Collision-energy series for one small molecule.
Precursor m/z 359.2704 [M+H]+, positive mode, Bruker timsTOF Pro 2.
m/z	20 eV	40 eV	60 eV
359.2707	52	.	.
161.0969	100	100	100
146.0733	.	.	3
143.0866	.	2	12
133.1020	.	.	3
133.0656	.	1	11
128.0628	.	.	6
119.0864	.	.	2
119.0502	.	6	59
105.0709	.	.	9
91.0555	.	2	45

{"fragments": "161.0969 C11H13O+; 143.0866 C11H11+; 133.0656 C9H9O+; 119.0502 C8H7O+; 91.0555 C7H7+", "formula": "C22H34N2O2", "name": "1-[(2,2-dimethyl-2,3-dihydro-1-benzofuran-5-yl)methyl]-N-(3-methylbutan-2-yl)piperidine-4-carboxamide", "smiles": "CC(C)C(C)NC(=O)C1CCN(Cc2ccc3c(c2)CC(C)(C)O3)CC1"}
